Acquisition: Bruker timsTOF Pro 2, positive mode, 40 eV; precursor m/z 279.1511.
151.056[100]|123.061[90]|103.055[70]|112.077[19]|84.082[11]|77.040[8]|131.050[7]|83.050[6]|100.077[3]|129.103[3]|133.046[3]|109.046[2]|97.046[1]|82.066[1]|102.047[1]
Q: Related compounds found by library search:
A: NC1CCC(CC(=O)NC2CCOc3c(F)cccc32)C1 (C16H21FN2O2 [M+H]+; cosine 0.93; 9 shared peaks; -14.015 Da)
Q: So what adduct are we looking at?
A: [M+H]+
Q: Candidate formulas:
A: C17H23ClO (+0.3 ppm), C12H20F2N2O3 (-1.3 ppm), C15H19FN2O2 (+2.8 ppm), C13H24FO3P (-3.2 ppm), C18H18N2O (+6.9 ppm); 14 CHNOPSFCl formulas within 10 ppm
Q: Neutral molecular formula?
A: C15H19FN2O2
Q: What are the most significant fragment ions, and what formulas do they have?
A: 151.056 C9H8FO+, 123.061 C8H8F+, 112.077 C6H10NO+
Q: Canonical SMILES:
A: CC1CNCC1C(=O)NC1CCOc2c(F)cccc21
